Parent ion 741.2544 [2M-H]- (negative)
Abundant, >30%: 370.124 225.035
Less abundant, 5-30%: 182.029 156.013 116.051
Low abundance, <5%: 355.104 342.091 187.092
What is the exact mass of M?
371.1304
Elemental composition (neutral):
C19H21N3O3S
Annotated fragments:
182.029 C8H8NO2S-; 156.013 C6H6NO2S-; 116.051 C8H6N-
Double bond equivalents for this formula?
11
Functional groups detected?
amide; sulfonamide; benzene ring; indole
Identify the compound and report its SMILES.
CCn1c(C(=O)NC(C)c2ccc(S(N)(=O)=O)cc2)cc2ccccc21
Instrument:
Bruker timsTOF Pro 2
Which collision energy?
60 eV
CCS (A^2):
268.6
